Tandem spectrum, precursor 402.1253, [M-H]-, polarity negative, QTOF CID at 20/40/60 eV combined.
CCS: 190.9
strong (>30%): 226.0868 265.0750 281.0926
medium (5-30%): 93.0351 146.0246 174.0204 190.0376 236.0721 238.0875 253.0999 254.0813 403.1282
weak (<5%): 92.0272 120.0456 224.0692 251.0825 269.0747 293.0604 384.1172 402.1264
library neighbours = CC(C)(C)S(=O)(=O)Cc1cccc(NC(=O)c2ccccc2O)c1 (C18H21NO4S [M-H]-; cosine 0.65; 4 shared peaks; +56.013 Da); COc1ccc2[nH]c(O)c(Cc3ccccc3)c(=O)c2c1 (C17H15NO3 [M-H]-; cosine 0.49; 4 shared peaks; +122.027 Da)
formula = C23H18FN3O3
precursor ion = C23H17FN3O3-
fragments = 281.0926 C16H13N2O3-; 238.0875 C15H12NO2-; 236.0721 C15H10NO2-; 226.0868 C14H12NO2-; 146.0246 C8H4NO2-
smiles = O=C(NCc1ccccc1)c1cccc(OCc2nc(-c3ccc(F)cc3)no2)c1
